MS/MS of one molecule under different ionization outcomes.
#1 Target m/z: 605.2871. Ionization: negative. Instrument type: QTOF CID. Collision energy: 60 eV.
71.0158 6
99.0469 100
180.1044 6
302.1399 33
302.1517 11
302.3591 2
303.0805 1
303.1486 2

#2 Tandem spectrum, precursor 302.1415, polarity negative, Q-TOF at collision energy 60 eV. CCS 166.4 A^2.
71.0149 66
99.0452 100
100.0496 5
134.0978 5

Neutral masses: 303.1472 from 605.2871 as [2M-H]-; 303.1488 from 302.1415 as [M-H]-.
Formula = C14H22FNO5
Fragments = from the [2M-H]- precursor, 99.0469 C5H7O2-, 71.0158 C3H3O2-
Smiles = O=C(OCCCF)N1CCCC(O)(C2(C(=O)O)CCC2)C1
Name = 1-{1-[(3-fluoropropoxy)carbonyl]-3-hydroxypiperidin-3-yl}cyclobutane-1-carboxylic acid
